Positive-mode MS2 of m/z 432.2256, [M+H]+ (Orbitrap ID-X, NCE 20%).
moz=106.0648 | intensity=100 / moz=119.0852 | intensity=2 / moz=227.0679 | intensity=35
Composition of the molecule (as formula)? C22H25N9O
Predicted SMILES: N1(Cc2ccc(NC(=O)c3[nH]ncc3Nc3ncnc4[nH]ccc34)cc2)CCN(C)CC1
